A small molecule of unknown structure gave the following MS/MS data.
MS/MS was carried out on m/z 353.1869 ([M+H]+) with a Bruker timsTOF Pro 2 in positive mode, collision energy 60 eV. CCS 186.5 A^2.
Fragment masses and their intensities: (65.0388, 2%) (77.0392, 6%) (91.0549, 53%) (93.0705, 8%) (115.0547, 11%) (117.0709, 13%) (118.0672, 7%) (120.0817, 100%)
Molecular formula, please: C21H24N2O3
Molecular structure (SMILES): Cc1ccc(N2CC(C(=O)NCC(CO)c3ccccc3)CC2=O)cc1
Compound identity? N-(3-hydroxy-2-phenylpropyl)-1-(4-methylphenyl)-5-oxopyrrolidine-3-carboxamide
